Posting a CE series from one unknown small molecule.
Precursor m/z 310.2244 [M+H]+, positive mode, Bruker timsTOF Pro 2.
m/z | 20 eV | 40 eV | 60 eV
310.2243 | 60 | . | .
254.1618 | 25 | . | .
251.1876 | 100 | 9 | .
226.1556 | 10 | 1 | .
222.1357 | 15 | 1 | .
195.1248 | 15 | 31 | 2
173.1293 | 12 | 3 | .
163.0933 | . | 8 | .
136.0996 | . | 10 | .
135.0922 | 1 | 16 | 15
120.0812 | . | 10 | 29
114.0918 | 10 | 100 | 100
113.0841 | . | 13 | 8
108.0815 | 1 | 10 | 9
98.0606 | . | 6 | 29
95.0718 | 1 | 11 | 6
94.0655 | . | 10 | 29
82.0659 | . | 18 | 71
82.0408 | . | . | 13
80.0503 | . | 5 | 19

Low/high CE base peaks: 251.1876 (C13H23N4O+) / 114.0918 (C6H12NO+).
1. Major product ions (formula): 254.1618 C11H20N5O2+, 251.1876 C13H23N4O+, 222.1357 C10H16N5O+, 195.1248 C9H15N4O+, 173.1293 C8H17N2O2+, 136.0996 C8H12N2+, 135.0922 C8H11N2+, 114.0918 C6H12NO+
2. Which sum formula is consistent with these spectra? C15H27N5O2
3. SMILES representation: N(C)C(=O)C1(COC)CCCN1Cc1cn(C(C)(C)C)nn1
4. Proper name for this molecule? 1-[(1-tert-butyl-1H-1,2,3-triazol-4-yl)methyl]-2-(methoxymethyl)-N-methylpyrrolidine-2-carboxamide
